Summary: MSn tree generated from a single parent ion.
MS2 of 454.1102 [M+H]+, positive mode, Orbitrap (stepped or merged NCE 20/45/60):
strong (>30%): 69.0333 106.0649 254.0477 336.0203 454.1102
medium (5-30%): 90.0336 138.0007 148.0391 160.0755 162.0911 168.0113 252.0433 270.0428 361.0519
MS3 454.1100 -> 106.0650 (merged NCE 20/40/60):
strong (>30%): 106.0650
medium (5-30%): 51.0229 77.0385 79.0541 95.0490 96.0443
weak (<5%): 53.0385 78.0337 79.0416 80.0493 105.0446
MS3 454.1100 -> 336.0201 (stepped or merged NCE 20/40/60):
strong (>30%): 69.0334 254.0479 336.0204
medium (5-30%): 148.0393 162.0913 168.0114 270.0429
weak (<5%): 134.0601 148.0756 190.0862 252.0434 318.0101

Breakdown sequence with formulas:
C19H24N3O6S2+ -(C12H16N2O6S2)-> C7H8N+
FORMULA: C19H23N3O6S2
SMILES: COc1ccc(N2C(=O)C(C)CS2(=O)=O)cc1S(=O)(=O)N(C)CCc1ccncc1
